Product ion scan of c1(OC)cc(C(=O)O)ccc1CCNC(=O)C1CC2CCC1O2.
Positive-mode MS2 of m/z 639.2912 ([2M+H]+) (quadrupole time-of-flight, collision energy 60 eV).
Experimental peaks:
# Major, over 30%
179.071, 196.098, 302.139
# Moderate, 5 to 30%
79.054, 97.064, 161.061, 196.124, 320.147
